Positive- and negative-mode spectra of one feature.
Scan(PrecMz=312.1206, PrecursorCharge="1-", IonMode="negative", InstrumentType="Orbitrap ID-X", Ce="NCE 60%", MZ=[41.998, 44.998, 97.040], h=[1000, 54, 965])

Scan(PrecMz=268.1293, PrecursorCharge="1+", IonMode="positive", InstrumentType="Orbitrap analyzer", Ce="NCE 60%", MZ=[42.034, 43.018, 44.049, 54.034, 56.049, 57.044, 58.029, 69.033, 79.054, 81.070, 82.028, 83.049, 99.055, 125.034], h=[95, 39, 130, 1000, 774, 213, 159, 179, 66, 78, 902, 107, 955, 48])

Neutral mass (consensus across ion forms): 267.1224 from 312.1206 as [M+HCOO]-, 267.1220 from 268.1293 as [M+H]+
1. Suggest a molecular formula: C12H17N3O4
2. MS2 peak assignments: from the [M+H]+ precursor, 99.055 C4H7N2O+; 82.028 C4H4NO+; 57.044 C2H5N2+; 56.049 C3H6N+; 54.034 C3H4N+
3. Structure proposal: Cc1cc(NC(=O)NCC2CC3COCC3O2)on1
